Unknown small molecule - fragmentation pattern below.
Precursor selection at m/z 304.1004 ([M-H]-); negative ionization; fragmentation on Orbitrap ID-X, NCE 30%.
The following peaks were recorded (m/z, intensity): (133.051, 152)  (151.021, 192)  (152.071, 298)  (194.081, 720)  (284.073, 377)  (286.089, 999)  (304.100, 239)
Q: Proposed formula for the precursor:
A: C16H18NO3S-
Q: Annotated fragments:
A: 286.089 C16H16NO2S-, 194.081 C10H12NO3-, 152.071 C8H10NO2-, 151.021 C8H7OS-
Q: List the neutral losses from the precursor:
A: H2O (water) to 286.089
Q: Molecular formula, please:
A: C16H19NO3S
Q: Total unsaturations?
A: 8
Q: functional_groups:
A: amide, alcohol, furan, thiophene
Q: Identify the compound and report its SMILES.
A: c1csc2c1C(O)(CNC(=O)c1cc(C)oc1C)CCC2
